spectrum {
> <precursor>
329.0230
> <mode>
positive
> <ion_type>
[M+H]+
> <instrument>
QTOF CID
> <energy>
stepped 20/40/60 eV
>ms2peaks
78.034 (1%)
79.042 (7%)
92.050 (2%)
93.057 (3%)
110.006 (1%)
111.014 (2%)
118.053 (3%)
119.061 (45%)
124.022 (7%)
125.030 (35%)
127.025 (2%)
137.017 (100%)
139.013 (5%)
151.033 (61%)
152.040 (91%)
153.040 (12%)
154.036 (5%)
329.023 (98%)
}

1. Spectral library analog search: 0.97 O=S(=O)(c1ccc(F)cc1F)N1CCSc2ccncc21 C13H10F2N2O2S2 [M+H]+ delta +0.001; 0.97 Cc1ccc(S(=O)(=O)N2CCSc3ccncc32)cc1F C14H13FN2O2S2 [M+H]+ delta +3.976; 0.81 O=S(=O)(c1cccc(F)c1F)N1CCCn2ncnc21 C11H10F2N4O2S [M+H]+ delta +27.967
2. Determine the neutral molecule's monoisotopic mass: 328.0152
3. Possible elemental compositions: C13H10F2N2O2S2 (+1.7 ppm), C10H6ClF5N4O (+2.1 ppm), C20H5FO4 (-4.5 ppm), C15H11ClF2O2S (+6.4 ppm); 112 CHNOPSFCl formulas within 10 ppm
4. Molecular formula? C13H10F2N2O2S2
5. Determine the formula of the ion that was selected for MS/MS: C13H11F2N2O2S2+
6. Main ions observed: 152.040 C7H8N2S+; 151.033 C7H7N2S+; 137.017 C6H5N2S+; 125.030 C6H7NS+; 124.022 C6H6NS+; 119.061 C7H7N2+; 118.053 C7H6N2+; 79.042 C5H5N+
7. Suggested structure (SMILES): O=S(=O)(c1cc(F)ccc1F)N1CCSc2ccncc21
